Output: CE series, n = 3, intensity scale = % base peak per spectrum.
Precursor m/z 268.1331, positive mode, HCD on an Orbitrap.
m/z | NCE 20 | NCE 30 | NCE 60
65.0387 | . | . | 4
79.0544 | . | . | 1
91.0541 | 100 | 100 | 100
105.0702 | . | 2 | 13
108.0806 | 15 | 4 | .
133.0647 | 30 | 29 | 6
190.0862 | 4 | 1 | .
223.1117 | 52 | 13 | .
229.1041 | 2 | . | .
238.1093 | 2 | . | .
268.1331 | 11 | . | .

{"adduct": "[M+H]+", "formula": "C17H17NO2", "smiles": "O=C(NCc1ccccc1)C1CCOc2ccccc21"}
